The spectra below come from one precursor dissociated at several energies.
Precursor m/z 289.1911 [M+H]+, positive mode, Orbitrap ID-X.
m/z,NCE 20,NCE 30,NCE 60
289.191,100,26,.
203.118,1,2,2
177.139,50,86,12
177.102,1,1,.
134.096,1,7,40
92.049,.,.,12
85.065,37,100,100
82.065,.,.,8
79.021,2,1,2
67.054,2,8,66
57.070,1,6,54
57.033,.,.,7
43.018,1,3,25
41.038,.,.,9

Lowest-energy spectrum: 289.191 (C17H25N2O2+) on top. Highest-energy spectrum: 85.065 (C5H9O+) on top.
1. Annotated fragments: 177.139 C11H17N2+, 134.096 C9H12N+, 92.049 C6H6N+, 85.065 C5H9O+, 67.054 C5H7+, 57.070 C4H9+, 43.018 C2H3O+
2. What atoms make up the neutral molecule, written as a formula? C17H24N2O2
3. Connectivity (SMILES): O=C(C1CCCCO1)N1CCC(Cc2cccnc2)CC1
